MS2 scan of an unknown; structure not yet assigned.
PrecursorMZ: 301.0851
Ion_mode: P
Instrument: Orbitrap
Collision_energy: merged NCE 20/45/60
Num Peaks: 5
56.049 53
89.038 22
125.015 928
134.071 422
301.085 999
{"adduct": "[M+H]+", "fragments": "134.071 C7H8N3+, 125.015 C7H6Cl+", "diagnostic_ions": "125.015 = chlorobenzyl", "formula": "C15H13ClN4O", "rdbe": "11", "groups": "amide, benzene ring, imidazole, aryl chloride", "name": "N-[(2-chlorophenyl)methyl]-2-methylimidazo[1,2-b]pyridazine-6-carboxamide", "smiles": "Cc1cn2nc(C(=O)NCc3ccccc3Cl)ccc2n1"}
